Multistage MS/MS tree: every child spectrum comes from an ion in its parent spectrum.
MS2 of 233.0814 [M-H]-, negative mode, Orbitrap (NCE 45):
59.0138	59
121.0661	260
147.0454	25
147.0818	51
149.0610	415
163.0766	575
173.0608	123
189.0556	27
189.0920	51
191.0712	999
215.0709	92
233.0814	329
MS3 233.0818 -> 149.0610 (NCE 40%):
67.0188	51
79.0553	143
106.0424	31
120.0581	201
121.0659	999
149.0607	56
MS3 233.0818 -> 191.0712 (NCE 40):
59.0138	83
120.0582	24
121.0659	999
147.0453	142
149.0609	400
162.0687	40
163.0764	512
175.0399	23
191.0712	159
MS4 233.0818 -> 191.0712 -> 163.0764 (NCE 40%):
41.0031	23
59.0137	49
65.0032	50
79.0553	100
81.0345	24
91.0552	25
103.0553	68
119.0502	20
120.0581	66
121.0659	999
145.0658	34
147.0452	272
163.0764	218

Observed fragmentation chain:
C13H13O4- -(C4H4O2)-> C9H9O2-
C13H13O4- -(C2H2O)-> C11H11O3- -(CO)-> C10H11O2-
{"formula": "C13H14O4", "class": "Tetralins", "np_class": "Polyketides / Naphthalenes / Naphthalenones", "smiles": "CC(=O)c1c(O)cc2c(c1C)C(=O)CC(O)C2", "name": "GTRI-02", "main_family": "Streptomycetaceae"}
